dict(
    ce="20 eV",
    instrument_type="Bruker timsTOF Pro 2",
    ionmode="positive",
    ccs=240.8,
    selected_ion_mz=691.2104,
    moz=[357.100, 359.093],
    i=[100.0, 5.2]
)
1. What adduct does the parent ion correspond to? [2M+Na]+
2. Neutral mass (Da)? 334.1100
3. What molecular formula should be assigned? C15H18N4O3S
4. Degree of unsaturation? 9
